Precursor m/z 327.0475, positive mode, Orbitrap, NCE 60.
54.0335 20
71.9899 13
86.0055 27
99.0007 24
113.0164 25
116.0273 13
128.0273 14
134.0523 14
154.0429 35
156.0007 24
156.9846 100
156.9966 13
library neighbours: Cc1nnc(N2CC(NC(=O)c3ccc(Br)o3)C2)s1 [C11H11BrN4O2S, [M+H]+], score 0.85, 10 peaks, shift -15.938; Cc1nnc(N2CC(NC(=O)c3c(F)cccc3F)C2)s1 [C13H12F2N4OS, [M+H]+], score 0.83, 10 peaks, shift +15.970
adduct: [M+H]+
formula: C13H12ClFN4OS
name: 3-Chloro-5-fluoro-N-[1-(5-methyl-1,3,4-thiadiazol-2-yl)azetidin-3-yl]benzamide
smiles: Cc1nnc(N2CC(NC(=O)c3cc(F)cc(Cl)c3)C2)s1
